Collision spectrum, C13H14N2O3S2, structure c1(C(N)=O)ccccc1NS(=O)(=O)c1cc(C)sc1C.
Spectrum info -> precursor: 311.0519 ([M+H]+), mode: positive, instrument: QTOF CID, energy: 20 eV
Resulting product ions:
**> 30 %** 230.064
**5–30 %** 120.045; 174.990; 232.059
**≤ 5 %** 294.027
Collision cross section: 162.9
